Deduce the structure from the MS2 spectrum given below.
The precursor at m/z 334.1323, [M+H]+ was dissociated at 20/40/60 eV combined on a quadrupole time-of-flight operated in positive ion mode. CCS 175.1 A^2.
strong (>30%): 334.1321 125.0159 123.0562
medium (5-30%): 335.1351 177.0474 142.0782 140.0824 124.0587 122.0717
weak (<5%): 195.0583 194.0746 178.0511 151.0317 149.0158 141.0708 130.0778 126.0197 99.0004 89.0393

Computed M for [M+H]+: 334.1323 - 1.0073 = 333.1250
Mass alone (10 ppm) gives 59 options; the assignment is C17H20ClN3O2, error +1.9 ppm, RDBE 9.
Candidate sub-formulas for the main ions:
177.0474 C11H10Cl+, loss of C6H11N3O2
141.0708 C11H9+, loss of C6H12ClN3O2
140.0824 C6H10N3O+, loss of C11H11ClO
125.0159 C7H6Cl+, loss of C10H15N3O2; chlorobenzyl
123.0562 C6H7N2O+, loss of C11H14ClNO
122.0717 C6H8N3+, loss of C11H13ClO2
Putative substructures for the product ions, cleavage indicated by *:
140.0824 *NC(=O)c1nn(C)cc1C
125.0159 *Cc1ccc(Cl)cc1
123.0562 *C(=O)c1nn(C)cc1C
Name: N-{3-[(4-chlorophenyl)methyl]oxolan-3-yl}-1,4-dimethyl-1H-pyrazole-3-carboxamide; Formula: C17H20ClN3O2; SMILES: Cc1cn(C)nc1C(=O)NC1(Cc2ccc(Cl)cc2)CCOC1
